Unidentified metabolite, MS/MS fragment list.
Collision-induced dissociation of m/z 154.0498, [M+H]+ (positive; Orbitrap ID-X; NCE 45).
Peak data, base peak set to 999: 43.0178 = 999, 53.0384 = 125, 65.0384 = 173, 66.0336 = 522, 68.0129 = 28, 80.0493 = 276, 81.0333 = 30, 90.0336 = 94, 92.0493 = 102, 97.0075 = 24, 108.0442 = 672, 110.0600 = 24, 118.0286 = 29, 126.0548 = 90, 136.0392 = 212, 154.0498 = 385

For [M+H]+ the neutral molecule weighs 154.0498 - 1.0073 = 153.0425.
Q: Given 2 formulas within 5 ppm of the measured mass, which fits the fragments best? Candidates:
C7H7NO3 -0.5 ppm, 98%
C5H9F2NS +1.0 ppm, 4%
The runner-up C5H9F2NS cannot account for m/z 108.0442, which C7H7NO3 explains as C6H6NO+.
The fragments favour C7H7NO3 (-0.5 ppm; RDBE 5).
Here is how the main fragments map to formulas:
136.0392 C7H6NO2+, loss of water (H2O)
126.0548 C6H8NO2+, loss of carbon monoxide (CO)
108.0442 C6H6NO+, loss of formic acid (or H2O + CO) (CH2O2)
92.0493 C6H6N+, loss of CH2O3
90.0336 C6H4N+, loss of CH4O3
80.0493 C5H6N+, loss of C2H2O3
66.0336 C4H4N+, loss of C3H4O3
Putative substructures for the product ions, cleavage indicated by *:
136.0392 *C(=O)c1cc(C)[nH]c(=O)c1
108.0442 *c1cc(C)[nH]c(=O)c1
Taken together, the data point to c1(=O)cc(C(=O)O)cc(C)[nH]1 (C7H7NO3).
Compound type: Organoheterocyclic compounds > Pyridines and derivatives
